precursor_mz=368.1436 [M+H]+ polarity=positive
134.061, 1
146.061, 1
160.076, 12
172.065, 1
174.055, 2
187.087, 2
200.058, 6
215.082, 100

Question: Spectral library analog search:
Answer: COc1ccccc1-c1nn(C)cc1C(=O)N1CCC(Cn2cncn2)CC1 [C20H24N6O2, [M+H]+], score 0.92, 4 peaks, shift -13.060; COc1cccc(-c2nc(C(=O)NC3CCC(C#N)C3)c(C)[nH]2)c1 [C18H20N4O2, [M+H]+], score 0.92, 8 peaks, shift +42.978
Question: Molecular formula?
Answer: C20H21N3O2S
Question: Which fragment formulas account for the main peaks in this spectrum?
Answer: 215.082 C12H11N2O2+; 200.058 C11H8N2O2+
Question: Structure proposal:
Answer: c1ccc(-c2nc(C(=O)N(C)c3cccc(SC)c3)c(C)[nH]2)cc1OC
Question: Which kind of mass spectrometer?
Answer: Bruker timsTOF Pro 2
Question: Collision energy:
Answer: 40 eV
Question: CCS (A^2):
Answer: 187.5
